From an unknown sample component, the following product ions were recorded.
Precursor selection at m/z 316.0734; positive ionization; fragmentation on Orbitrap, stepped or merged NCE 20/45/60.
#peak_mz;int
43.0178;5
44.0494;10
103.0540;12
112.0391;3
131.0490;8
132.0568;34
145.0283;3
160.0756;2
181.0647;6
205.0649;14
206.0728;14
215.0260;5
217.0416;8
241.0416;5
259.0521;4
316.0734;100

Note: [M+H]+ assumed; M = 316.0734 - 1.0073 = 315.0661 Da.
Formula: C17H14ClNO3, -0.3 ppm, RDBE 11 (one of 32 candidates at 5 ppm).
Fragments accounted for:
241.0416 C15H10ClO+, loss of C2H5NO2
217.0416 C13H10ClO+, loss of C4H5NO2
215.0260 C13H8ClO+, loss of C4H7NO2
205.0649 C15H9O+, loss of C2H6ClNO2
181.0647 C13H9O+, loss of C4H6ClNO2
131.0490 C9H7O+, loss of C8H8ClNO2
103.0540 C8H7+, loss of C9H8ClNO3
44.0494 C2H6N+, loss of C15H9ClO3
43.0178 C2H3O+, loss of C15H12ClNO2
Match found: C17H14ClNO3 / CN1CC(O)=C(c2ccccc2Oc2ccc(Cl)cc2)C1=O
